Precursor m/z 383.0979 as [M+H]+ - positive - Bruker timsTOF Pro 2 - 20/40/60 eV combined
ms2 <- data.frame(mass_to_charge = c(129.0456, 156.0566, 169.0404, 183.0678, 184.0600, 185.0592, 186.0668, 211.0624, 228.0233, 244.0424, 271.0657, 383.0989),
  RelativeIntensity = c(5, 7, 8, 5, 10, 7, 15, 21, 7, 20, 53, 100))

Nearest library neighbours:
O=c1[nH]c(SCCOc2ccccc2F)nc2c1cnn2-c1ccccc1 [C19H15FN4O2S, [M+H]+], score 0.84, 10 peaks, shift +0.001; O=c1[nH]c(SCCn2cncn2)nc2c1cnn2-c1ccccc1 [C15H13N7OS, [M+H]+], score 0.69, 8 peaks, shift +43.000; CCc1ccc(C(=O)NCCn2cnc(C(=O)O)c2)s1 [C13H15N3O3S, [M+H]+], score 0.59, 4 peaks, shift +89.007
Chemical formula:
C19H15FN4O2S
Total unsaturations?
14
SMILES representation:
O=c1[nH]c(SCCOc2ccc(F)cc2)nc2c1cnn2-c1ccccc1
So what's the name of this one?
6-{[2-(4-fluorophenoxy)ethyl]sulfanyl}-1-phenyl-1H,4H,5H-pyrazolo[3,4-d]pyrimidin-4-one
